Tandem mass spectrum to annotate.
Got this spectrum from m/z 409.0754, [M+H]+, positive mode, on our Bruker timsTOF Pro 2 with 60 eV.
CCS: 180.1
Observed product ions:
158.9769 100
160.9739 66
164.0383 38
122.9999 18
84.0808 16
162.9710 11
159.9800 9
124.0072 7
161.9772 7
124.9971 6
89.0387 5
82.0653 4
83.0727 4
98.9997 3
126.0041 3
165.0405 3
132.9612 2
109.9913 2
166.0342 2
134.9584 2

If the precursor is [M+H]+, then M = 409.0754 - 1.0073 = 408.0681 Da.
Mass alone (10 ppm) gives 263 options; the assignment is C16H22Cl2N2O4S, error +1.0 ppm, RDBE 6.
Assign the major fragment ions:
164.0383 C5H10NO3S+, loss of C11H13Cl2NO
158.9769 C7H5Cl2+, loss of C9H18N2O4S
122.9999 C7H4Cl+, loss of C9H19ClN2O4S
89.0387 C7H5+, loss of C9H18Cl2N2O4S
84.0808 C5H10N+, loss of C11H13Cl2NO4S; tetrahydropyridinium (piperidine type)
Substructures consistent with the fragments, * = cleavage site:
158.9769 *Cc1cccc(Cl)c1Cl
84.0808 *C1CCCN(*)C1
It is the C16H22Cl2N2O4S compound drawn as CCOC(=O)C1CCCN(S(=O)(=O)N(C)Cc2cccc(Cl)c2Cl)C1.
